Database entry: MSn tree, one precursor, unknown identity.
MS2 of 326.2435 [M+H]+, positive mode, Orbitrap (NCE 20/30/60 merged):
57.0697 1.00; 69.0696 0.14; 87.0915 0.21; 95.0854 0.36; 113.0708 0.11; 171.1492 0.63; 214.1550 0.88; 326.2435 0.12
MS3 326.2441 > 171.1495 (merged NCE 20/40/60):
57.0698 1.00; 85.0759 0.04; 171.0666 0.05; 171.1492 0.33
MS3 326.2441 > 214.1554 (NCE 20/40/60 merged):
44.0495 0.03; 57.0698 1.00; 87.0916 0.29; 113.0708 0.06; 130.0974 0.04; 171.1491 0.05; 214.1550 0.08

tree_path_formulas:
C17H32N3O3+ -(C8H13NO2)-> C9H19N2O+
C17H32N3O3+ -(C7H12O)-> C10H20N3O2+
{"formula": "C17H31N3O3", "smiles": "C1C(NC(=O)N2CCN(C(=O)C(C)(C)C)CC2)CCOC1(C)C"}
